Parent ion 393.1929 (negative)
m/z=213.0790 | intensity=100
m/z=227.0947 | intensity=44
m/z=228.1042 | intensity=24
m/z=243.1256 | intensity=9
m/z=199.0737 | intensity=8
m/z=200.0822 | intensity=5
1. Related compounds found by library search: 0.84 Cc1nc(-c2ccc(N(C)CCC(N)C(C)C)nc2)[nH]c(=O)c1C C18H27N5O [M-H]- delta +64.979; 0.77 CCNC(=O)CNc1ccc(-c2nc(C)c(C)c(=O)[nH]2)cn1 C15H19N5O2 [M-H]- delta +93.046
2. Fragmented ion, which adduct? [M-H]-
3. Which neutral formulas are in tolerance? C22H26N4O3 (-0.8 ppm), C15H32ClN6O2P (-2.8 ppm), C12H27FN10O2S (-5.4 ppm); 74 CHNOPSFCl formulas within 10 ppm
4. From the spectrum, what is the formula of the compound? C22H26N4O3
5. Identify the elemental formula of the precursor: C22H25N4O3-
6. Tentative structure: COc1cc(C)c(CN(C)c2ccc(-c3nc(C)c(C)c(=O)[nH]3)cn2)cc1OC
7. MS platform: Bruker timsTOF Pro 2
8. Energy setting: 40 eV
9. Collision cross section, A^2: 211.1
